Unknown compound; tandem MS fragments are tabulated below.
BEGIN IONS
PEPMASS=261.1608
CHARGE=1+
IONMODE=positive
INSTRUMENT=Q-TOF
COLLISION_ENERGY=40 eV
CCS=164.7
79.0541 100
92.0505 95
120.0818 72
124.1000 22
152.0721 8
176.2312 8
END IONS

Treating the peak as [M+H-NH3]+ leaves a neutral of 261.1608 + 16.0193 = 277.1801 Da.
formula_candidates=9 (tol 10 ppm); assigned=C15H23N3O2; error=+3.8 ppm; rdbe=6
Key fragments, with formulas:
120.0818 C8H10N+, loss of C7H11NO2
92.0505 C6H6N+, loss of C9H15NO2
79.0541 C6H7+, loss of C9H14N2O2
Fragment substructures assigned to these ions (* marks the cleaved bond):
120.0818 *c1ccc(C(C)C)nc1
It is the C15H23N3O2 compound drawn as CC(C)c1ccc(C(=O)NC(C(N)=O)C(C)(C)C)cn1.
Exact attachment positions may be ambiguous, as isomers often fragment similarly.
